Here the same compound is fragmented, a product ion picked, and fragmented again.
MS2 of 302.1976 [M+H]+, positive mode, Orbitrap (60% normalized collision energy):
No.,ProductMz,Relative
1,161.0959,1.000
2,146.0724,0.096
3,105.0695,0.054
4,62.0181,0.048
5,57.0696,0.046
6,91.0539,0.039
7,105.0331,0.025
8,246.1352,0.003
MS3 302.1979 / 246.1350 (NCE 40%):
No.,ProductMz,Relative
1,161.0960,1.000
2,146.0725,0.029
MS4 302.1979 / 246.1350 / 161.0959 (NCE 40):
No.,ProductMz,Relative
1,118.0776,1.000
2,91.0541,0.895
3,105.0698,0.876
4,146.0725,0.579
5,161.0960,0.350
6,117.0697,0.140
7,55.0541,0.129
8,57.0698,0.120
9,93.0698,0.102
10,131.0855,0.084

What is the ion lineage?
C16H24N5O+, minus C4H8 gives C12H16N5O+, minus CH3N5 gives C11H13O+
1. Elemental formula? C16H23N5O
2. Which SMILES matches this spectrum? C(C)(C)(C)c1ccc(C(=O)Nc2nnn(CCCC)n2)cc1
